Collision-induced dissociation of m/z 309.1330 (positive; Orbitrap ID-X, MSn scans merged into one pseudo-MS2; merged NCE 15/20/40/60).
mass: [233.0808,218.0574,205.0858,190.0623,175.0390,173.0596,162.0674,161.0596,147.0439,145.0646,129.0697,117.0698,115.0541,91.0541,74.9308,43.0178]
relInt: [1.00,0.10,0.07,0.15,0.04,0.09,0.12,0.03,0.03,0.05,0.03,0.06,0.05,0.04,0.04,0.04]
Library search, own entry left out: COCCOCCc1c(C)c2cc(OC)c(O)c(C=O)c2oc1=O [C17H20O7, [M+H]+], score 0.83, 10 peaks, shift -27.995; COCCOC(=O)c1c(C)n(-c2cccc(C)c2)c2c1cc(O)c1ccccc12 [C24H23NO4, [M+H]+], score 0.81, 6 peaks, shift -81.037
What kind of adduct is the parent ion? [M+H]+
What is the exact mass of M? 308.1260
Which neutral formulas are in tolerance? C16H20O6 (-0.9 ppm), C14H20ClF3N2 (-3.2 ppm), C13H12N10 (+3.5 ppm); 19 CHNOPSFCl formulas within 5 ppm
Write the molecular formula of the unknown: C16H20O6
Give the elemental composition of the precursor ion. C16H21O6+
Any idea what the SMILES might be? c1c(O)c(OC)cc2c(C)c(CCOCCOC)c(=O)oc12
